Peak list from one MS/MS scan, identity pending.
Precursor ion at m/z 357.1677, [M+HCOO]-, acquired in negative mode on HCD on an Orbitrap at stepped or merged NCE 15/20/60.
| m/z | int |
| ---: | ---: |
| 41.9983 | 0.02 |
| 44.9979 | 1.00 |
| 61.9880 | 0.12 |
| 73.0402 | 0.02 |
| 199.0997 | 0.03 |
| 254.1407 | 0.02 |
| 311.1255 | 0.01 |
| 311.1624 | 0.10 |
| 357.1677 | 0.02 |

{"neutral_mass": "312.1699", "precursor_ion": "C17H21N6O3-", "fragments": "311.1624 C16H19N6O-; 199.0997 C11H11N4-", "formula": "C16H20N6O", "smiles": "CNC(=O)NC1CN(c2nc(-c3ccncc3)nc(C)c2C)C1"}
